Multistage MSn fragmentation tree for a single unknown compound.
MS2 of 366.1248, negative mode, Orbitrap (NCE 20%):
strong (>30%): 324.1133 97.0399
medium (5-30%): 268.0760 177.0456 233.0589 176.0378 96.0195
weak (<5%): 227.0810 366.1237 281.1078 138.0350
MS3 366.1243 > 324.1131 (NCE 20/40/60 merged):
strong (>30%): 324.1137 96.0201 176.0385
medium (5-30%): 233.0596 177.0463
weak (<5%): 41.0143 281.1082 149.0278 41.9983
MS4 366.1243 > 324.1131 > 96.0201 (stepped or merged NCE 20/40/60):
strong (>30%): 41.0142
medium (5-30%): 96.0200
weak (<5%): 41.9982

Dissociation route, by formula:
C20H17FN3O3- -(C2H2O)-> C18H15FN3O2-
1. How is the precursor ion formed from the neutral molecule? [M-H]-
2. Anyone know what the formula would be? C20H18FN3O3
3. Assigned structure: Cc1cc(NC(=O)C(Cc2ccccc2)NC(=O)c2cccc(F)c2)no1
